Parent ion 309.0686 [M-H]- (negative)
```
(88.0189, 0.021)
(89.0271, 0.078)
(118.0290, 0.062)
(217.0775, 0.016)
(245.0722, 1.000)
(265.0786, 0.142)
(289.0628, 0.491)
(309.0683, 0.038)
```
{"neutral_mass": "310.0754", "candidate_formulas": "C17H11FN2O3 (+1.6 ppm), C14H16Cl2N4 (+2.2 ppm), C15H16FO4P (-3.7 ppm); 66 CHNOPSFCl formulas within 10 ppm", "formula": "C17H11FN2O3", "precursor_ion": "C17H10FN2O3-", "fragments": "289.0628 C17H9N2O3-, 265.0786 C16H10FN2O-, 245.0722 C16H9N2O-", "name": "4-fluoro-3-(quinoline-6-amido)benzoic acid", "smiles": "Fc1ccc(C(=O)O)cc1NC(=O)c1ccc2ncccc2c1", "instrument": "Bruker timsTOF Pro 2", "collision_energy": "20/40/60 eV combined", "ccs": "242.5"}
